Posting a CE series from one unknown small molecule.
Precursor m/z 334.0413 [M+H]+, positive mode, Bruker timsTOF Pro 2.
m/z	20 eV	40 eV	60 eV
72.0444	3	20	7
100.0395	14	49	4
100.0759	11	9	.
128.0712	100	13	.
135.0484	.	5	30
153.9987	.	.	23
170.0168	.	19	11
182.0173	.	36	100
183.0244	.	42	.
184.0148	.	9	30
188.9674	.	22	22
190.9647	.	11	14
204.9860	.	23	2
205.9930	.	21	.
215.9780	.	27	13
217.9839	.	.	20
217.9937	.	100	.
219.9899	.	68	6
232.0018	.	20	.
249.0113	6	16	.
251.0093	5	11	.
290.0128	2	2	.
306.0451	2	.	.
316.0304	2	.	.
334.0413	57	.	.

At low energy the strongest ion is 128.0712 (C6H10NO2+), but at high energy 182.0173 (C9H6ClFN+) outgrows it.
Interpreted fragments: 249.0113 C13H7ClFO2+; 217.9937 C9H7Cl2FN+; 215.9780 C9H5Cl2FN+; 205.9930 C8H7Cl2FN+; 188.9674 C8H4Cl2F+; 182.0173 C9H6ClFN+; 170.0168 C8H6ClFN+; 153.9987 C8H4ClF+
Neutral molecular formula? C14H14Cl2FNO3
Resolved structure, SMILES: c1c(F)c(Cl)cc(Cl)c1C1CN(C2CCOC2=O)CCO1
